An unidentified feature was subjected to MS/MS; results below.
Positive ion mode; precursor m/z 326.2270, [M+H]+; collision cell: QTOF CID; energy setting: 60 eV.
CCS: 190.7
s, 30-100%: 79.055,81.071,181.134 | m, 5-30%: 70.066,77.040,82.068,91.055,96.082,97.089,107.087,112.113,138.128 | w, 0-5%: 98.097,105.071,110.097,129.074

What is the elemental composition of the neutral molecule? C17H31N3OS
Structural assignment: CSC1CCCCC1NC(=O)NC1CC2CCCC(C1)N2C
